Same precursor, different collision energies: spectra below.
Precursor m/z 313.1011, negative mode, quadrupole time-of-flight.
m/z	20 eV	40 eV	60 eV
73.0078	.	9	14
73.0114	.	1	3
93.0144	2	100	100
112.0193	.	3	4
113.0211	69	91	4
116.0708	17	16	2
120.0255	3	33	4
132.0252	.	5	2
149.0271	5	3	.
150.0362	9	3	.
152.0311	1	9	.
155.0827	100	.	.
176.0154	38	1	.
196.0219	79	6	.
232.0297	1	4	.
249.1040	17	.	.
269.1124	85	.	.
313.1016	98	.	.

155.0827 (C7H11N2O2-) dominates at low energy and 93.0144 (C6H2F-) at high energy.
What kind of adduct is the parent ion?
[M-H]-
Which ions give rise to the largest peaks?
269.1124 C13H15F2N2O2-; 249.1040 C13H14FN2O2-; 196.0219 C9H4F2NO2-; 176.0154 C9H3FNO2-; 155.0827 C7H11N2O2-; 120.0255 C7H3FN-; 116.0708 C5H10NO2-; 113.0211 C6H3F2-
What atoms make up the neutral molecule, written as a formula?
C14H16F2N2O4
In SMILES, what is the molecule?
CC(C)N(CC(=O)O)C(=O)CNC(=O)c1ccc(F)cc1F
